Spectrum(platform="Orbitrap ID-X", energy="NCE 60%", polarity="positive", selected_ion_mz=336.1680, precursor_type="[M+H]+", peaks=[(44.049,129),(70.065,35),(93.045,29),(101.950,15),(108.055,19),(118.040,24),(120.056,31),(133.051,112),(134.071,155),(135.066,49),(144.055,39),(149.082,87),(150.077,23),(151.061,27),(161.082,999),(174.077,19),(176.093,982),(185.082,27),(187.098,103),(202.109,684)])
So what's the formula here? C16H17N9
Product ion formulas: 202.109 C10H12N5+; 176.093 C8H10N5+; 161.082 C8H9N4+
Can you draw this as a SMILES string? Cn1cnc2c(N3CCN(c4ncnc5cc[nH]c45)CC3)ncnc21
